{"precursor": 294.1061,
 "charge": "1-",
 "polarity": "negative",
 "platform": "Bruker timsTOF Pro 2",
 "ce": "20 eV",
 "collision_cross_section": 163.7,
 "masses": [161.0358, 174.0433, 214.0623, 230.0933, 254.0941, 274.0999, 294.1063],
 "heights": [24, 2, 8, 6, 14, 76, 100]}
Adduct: [M-H]-
Formula: C14H15F2N3O2
Rdbe: 8
Smiles: c1cccc2c(=O)n(CCO)c(NC3CC(F)(F)C3)nc12
